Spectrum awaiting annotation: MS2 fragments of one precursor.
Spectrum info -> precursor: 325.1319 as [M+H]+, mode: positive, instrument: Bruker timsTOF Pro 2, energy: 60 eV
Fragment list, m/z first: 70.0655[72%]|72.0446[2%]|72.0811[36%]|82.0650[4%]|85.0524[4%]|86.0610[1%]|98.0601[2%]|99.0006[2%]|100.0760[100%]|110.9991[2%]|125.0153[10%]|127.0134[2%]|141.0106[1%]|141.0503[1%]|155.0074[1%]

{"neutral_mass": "324.1241", "diagnostic_ions": "125.0153 = chlorobenzyl, 100.0760 = methylene-morpholinium, 70.0655 = pyrrolinium (proline/pyrrolidine immonium)", "formula": "C16H21ClN2O3", "groups": "amide; tertiary amine; benzene ring; morpholine; pyrrolidine; aryl chloride", "smiles": "CN1CCOC(C(=O)N2CCC(Oc3cccc(Cl)c3)C2)C1"}
